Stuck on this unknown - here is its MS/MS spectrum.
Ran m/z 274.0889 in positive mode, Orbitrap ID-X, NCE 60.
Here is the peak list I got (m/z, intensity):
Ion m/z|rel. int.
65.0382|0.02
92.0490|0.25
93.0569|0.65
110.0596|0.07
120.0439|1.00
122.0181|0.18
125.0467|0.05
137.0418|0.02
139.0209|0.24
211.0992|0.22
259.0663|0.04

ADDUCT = [M+H]+
FORMULA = C15H15NO2S
SMILES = Cc1ccc(C(=O)Cc2ccc([S+](C)[O-])cc2)cn1
